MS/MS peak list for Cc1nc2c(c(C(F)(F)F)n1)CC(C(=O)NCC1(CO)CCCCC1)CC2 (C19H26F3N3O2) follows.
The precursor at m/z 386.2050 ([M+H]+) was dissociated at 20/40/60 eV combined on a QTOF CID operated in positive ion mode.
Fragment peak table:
Tall: 215.0799 [C10H10F3N2+],386.2064 [C19H27F3N3O2+]
Medium: 67.0547 [C5H7+],109.1020 [C8H13+],126.1286 [C8H16N+],174.0535 [C8H7F3N+],195.0737,243.0744 [C11H10F3N2O+],260.1013 [C11H13F3N3O+],368.1945 [C19H25F3N3O+]
Short: 144.1392 [C8H18NO+],213.0643 [C10H8F3N2+]
